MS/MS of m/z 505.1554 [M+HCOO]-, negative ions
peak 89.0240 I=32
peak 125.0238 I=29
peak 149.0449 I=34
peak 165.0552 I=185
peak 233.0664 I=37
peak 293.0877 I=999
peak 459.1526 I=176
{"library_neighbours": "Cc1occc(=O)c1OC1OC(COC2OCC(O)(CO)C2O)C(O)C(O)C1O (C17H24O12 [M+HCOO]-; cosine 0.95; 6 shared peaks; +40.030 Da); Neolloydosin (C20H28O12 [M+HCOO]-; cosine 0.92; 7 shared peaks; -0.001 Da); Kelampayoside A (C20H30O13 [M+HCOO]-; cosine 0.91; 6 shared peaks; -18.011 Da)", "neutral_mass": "460.1581", "candidate_formulas": "C14H21FN10O7 (-1.5 ppm), C20H28O12 (-1.9 ppm), C26H17FN8 (+2.6 ppm), C14H26F2N6O7S (+4.4 ppm); 146 CHNOPSFCl formulas within 5 ppm", "formula": "C20H28O12", "fragments": "293.0877 C11H17O9-, 233.0664 C9H13O7-, 165.0552 C9H9O3-, 149.0449 C5H9O5-, 89.0240 C3H5O3-", "class": "Organic oxygen compounds / Organooxygen compounds", "np_class": "Polyketides > Phloroglucinols", "smiles": "COc1ccc(C(C)=O)c(OC2OC(COC3OCC(O)(CO)C3O)C(O)C(O)C2O)c1", "name": "Apiopaeonoside", "reported_from": "Paeonia suffruticosa", "instrument": "Orbitrap ID-X", "collision_energy": "NCE 15%"}
